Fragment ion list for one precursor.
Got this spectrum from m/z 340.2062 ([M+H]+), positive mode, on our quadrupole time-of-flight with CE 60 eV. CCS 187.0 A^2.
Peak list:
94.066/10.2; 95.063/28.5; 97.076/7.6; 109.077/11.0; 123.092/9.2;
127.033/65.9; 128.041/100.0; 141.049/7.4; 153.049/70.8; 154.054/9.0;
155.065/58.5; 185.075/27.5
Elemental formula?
C17H29N3O2S
Q: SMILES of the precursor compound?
COCCn1c(SCC(=O)NC2CCCCC2C)nc(C)c1C
